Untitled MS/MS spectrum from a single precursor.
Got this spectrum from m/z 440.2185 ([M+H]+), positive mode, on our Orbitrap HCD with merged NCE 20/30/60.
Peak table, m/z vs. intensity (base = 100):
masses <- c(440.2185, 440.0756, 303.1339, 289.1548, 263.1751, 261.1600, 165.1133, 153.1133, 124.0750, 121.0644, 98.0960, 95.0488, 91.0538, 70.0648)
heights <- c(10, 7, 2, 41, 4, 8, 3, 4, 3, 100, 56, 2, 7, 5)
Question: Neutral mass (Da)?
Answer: 439.2107
Question: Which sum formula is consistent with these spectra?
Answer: C24H29N3O5
Question: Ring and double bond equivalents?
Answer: 12
Question: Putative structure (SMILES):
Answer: COc1cccc(CNC(=O)C2(C)CCCN(C(=O)Nc3ccc4c(c3)OCCO4)C2)c1
Question: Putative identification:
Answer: N1-(2,3-DIHYDRO-1,4-BENZODIOXIN-6-YL)-N3-[(3-METHOXYPHENYL)METHYL]-3-METHYLPIPERIDINE-1,3-DICARBOXAMIDE
